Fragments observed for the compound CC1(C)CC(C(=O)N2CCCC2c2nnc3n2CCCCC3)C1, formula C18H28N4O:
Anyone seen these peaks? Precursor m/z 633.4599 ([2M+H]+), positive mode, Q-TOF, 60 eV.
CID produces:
317.2340|100 "C18H29N4O+"; 248.1771|2; 207.1611|28 "C11H19N4+";
138.1030|32 "C7H12N3+"
CCS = 256.9
